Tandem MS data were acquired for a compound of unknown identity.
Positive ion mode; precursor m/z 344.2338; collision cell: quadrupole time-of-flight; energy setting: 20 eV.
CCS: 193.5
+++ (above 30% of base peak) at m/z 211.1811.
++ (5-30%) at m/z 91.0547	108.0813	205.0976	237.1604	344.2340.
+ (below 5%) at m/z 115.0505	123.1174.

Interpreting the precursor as [M+H]+ gives M = 344.2338 - 1.0073, i.e. 343.2265 Da.
Even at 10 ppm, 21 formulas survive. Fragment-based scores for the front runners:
C20H29N3O2 +1.6 ppm, 100%
C17H30FN3O3 -1.7 ppm, 96%
C13H26FN9O +6.1 ppm, 78%
C17H33N3O2S -8.2 ppm, 96%
Most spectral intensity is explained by C20H29N3O2; it sits at +1.6 ppm with RDBE 8.
Fragment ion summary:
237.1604 C13H21N2O2+, loss of C7H9N
211.1811 C12H23N2O+, loss of C8H7NO
205.0976 C11H13N2O2+, loss of C9H17N
123.1174 C9H15+, loss of C11H15N3O2
115.0505 C4H7N2O2+, loss of C16H23N
108.0813 C7H10N+, loss of C13H20N2O2
91.0547 C7H7+, loss of C13H23N3O2; benzyl/tropylium
Give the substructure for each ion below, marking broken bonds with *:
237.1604 *C(=O)NCCC(=O)NC(C)C1CC2CCC1C2
211.1811 *NCCC(=O)NC(C)C1CC2CCC1C2
205.0976 *C(=O)CCNC(=O)NCc1ccccc1
123.1174 *C(C)C1CC2CCC1C2
This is 3-[(benzylcarbamoyl)amino]-N-(1-{bicyclo[2.2.1]heptan-2-yl}ethyl)propanamide (C20H29N3O2): CC(NC(=O)CCNC(=O)NCc1ccccc1)C1CC2CCC1C2
